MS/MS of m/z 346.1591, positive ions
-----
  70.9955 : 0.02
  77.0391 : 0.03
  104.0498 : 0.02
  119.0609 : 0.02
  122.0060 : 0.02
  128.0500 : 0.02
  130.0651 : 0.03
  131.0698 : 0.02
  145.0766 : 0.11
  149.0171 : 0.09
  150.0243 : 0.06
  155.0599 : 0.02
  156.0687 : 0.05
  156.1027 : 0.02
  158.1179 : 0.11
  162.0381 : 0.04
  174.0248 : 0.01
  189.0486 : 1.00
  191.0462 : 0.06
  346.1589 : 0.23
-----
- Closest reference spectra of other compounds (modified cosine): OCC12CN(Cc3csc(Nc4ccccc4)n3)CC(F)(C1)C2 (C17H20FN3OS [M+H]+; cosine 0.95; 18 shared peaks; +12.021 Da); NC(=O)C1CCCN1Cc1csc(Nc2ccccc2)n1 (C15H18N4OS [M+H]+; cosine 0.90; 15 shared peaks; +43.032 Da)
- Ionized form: [M+H]+
- Candidate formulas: C18H23N3O2S (+2.1 ppm), C15H21F6NO (-2.6 ppm), C13H24ClN7S (+4.6 ppm), C15H27N3O2S2 (-7.7 ppm), C12H28NO8P (-9.9 ppm); 59 CHNOPSFCl formulas within 10 ppm
- What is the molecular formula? C18H23N3O2S
- Fragmentation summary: 189.0486 C10H9N2S+; 158.1179 C8H16NO2+; 149.0171 C7H5N2S+
- Indicative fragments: 77.0391 = phenyl
- Deduced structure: CC1CC(C(=O)O)CC(C)N1Cc1csc(Nc2ccccc2)n1
- Instrument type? Bruker timsTOF Pro 2
- Which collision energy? stepped 20/40/60 eV
- CCS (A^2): 182.7
